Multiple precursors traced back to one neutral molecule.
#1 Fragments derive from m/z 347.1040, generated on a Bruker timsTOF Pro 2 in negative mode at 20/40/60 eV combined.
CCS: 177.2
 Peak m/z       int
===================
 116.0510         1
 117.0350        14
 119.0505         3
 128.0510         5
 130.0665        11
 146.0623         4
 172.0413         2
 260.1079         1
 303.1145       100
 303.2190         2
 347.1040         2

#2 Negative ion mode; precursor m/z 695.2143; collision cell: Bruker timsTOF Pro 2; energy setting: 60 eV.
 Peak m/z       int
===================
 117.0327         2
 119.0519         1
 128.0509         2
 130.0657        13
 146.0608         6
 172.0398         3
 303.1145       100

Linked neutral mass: 348.1113 from 347.1040 as [M-H]-, 348.1108 from 695.2143 as [2M-H]-
Q: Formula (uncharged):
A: C20H16N2O4
Q: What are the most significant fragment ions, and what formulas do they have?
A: from the [2M-H]- precursor, 303.1145 C19H15N2O2-, 172.0398 C10H6NO2-, 146.0608 C9H8NO-, 130.0657 C9H8N-
Q: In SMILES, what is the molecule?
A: O=C(Cc1c[nH]c2ccccc12)NCc1c(C(=O)O)oc2ccccc12
